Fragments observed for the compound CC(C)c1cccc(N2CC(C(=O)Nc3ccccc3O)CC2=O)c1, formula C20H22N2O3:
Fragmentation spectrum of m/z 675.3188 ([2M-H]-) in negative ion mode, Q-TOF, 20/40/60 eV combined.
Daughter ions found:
| m/z | rel. int. | ion |
|---|---|---|
| 108.045 | 64 | C6H6NO- |
| 118.030 | 22 | C7H4NO- |
| 158.061 | 38 | C10H8NO- |
| 190.051 | 219 | C10H8NO3- |
| 202.051 | 120 | C11H8NO3- |
| 228.103 | 30 | C14H14NO2- |
| 337.155 | 999 | C20H21N2O3- |
